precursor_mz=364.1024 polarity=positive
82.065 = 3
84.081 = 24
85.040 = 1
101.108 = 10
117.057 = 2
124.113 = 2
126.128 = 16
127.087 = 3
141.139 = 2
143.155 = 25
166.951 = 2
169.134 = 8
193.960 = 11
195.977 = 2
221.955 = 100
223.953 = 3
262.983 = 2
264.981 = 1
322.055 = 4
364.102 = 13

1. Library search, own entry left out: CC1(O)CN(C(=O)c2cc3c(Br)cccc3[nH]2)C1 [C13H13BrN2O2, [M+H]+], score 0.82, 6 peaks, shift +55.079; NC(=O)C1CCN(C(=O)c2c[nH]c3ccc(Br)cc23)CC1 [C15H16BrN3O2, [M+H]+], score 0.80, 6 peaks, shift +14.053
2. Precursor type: [M+H]+
3. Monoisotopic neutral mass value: 363.0946
4. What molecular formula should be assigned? C17H22BrN3O
5. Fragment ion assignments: 221.955 C9H5BrNO+, 193.960 C8H5BrN+, 143.155 C8H19N2+, 126.128 C8H16N+, 84.081 C5H10N+
6. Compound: 6-bromo-N-[4-methyl-1-(propan-2-yl)pyrrolidin-3-yl]-1H-indole-2-carboxamide
7. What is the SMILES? [nH]1c(C(=O)NC2CN(C(C)C)CC2C)cc2ccc(Br)cc12
8. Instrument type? Bruker timsTOF Pro 2
9. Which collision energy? 40 eV
10. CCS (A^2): 185.9
